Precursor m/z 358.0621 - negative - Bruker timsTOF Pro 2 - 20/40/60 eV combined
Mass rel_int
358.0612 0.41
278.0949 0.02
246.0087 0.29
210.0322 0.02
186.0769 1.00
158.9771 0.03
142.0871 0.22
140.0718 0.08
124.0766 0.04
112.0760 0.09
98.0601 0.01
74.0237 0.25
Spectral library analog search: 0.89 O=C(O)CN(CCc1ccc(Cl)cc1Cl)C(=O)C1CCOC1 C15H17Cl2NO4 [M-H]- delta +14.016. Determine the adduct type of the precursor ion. [M-H]-. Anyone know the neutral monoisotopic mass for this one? 359.0691. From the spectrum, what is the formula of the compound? C16H19Cl2NO4. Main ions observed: 246.0087 C10H10Cl2NO2-; 186.0769 C8H12NO4-; 74.0237 C2H4NO2-. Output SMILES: O=C(O)CN(CCc1ccc(Cl)cc1Cl)C(=O)CC1CCOC1.
